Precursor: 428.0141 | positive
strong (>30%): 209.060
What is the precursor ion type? [M+H]+
So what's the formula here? C20H14INO2
Predicted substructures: lactam; alcohol; benzene ring
Canonical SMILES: O=C1c2ccccc2C(O)(c2ccccc2)N1c1ccc(I)cc1
Instrument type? Orbitrap ID-X
Which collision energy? NCE 20
